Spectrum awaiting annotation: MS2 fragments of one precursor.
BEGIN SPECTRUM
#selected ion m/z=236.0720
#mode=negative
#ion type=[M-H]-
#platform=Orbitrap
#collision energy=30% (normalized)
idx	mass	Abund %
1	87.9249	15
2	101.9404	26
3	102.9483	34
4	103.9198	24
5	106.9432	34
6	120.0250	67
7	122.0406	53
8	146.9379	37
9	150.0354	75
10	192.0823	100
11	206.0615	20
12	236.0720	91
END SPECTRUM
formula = C12H12FNO3
smiles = O=C(O)C1CC(=O)N(Cc2cccc(F)c2)C1
